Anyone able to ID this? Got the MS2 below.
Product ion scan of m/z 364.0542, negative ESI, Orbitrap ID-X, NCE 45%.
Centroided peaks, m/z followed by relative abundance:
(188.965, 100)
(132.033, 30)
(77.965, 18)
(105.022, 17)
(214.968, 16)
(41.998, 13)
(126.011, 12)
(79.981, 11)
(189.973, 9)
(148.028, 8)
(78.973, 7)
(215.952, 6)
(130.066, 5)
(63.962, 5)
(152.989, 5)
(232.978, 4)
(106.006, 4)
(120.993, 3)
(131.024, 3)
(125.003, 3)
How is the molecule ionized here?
[M-H]-
Monoisotopic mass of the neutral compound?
365.0601
Formula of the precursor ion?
C16H15ClN3O3S-
Which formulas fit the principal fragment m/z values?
214.968 C7H4ClN2O2S-, 126.011 C6H5ClN-, 79.981 H2NO2S-, 77.965 NO2S-, 41.998 CNO-
Annotate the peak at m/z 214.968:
C7H4ClN2O2S-
Precursor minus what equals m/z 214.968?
C9H11NO
List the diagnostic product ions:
41.998 = cyanate
Formula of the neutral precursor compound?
C16H16ClN3O3S
In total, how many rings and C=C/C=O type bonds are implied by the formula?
10
Is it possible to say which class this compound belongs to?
Benzenoids > Benzene and substituted derivatives > Benzenesulfonamides
Which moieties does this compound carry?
amide; aniline nitrogen; sulfonamide; benzene ring; aryl chloride
SMILES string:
c1c(C(=O)NN2c3ccccc3CC2C)ccc(Cl)c1S(N)(=O)=O
Q: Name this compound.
Indapamide
